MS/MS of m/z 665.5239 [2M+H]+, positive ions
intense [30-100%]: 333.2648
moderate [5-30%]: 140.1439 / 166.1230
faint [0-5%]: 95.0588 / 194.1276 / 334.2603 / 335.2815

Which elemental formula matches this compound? C19H32N4O
Note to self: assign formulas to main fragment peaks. 333.2648 C19H33N4O+, 166.1230 C10H16NO+, 140.1439 C9H18N+
functional_groups: urea; pyrrolidine; pyrazole
Canonical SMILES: C1CN(C(=O)NCC(c2ccnn2C)C(C)C)CC12CCCCC2
Compound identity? N-[3-methyl-2-(1-methyl-1H-pyrazol-5-yl)butyl]-2-azaspiro[4.5]decane-2-carboxamide
Instrument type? Bruker timsTOF Pro 2
CE: stepped 20/40/60 eV
CCS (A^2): 270.5
